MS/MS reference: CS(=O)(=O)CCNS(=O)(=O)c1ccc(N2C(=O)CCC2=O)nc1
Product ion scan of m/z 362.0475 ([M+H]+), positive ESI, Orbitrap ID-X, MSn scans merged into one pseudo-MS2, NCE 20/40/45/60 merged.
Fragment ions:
- STRONG, 30-100%: 362.0470 [C12H16N3O6S2+]; 193.0606; 175.0501 [C9H7N2O2+]; 165.0657; 147.0551 [C8H7N2O+]; 112.0392; 82.0286 [C4H4NO+]
- MEDIUM, 5-30%: 120.0442
